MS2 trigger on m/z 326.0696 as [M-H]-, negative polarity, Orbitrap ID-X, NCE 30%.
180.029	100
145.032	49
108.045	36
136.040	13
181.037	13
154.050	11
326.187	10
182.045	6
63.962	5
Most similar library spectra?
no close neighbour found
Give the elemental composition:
C14H17NO6S
Molecular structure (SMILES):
COc1cc(C(=O)O)cc(NS(=O)(=O)C2=CCCCC2)c1O
